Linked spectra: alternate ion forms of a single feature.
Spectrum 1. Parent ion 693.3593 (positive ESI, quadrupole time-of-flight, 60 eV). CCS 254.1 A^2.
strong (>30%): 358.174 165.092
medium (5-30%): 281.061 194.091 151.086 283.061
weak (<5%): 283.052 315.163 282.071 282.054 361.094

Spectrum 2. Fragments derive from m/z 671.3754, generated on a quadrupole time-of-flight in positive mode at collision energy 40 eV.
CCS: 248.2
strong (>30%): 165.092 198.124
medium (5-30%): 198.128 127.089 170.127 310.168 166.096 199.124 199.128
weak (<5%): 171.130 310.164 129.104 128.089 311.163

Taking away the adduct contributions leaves 335.1850 from 693.3593 as [2M+Na]+; 335.1841 from 671.3754 as [2M+H]+.
- Based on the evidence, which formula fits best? C17H25N3O4
- MS2 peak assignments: from the [2M+H]+ precursor, 198.124 C9H16N3O2+; 170.127 C8H16N3O+; 165.092 C10H13O2+; 129.104 C6H13N2O+
- Structure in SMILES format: O=C1CN(C(=O)NC(C)c2ccc(OC)cc2OC)CCN1CC
- Which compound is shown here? N-[(1R)-1-(2,4-dimethoxyphenyl)ethyl]-4-ethyl-3-oxopiperazine-1-carboxamide
